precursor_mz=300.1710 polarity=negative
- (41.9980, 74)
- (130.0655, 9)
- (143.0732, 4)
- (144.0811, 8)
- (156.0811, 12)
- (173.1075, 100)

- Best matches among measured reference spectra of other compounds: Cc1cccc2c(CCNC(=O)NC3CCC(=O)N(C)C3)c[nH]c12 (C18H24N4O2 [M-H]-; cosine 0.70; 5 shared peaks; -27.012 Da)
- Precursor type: [M-H]-
- Possible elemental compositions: C12H24ClN7 (+0.3 ppm), C17H23N3O2 (-2.5 ppm), C10H23N9S (-4.8 ppm); 8 CHNOPSFCl formulas within 5 ppm
- Neutral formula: C17H23N3O2
- Deduced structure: C1COCCC1NC(=O)NCCc1c[nH]c2cccc(C)c12
- Which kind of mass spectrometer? Orbitrap ID-X
- Energy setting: NCE 60%
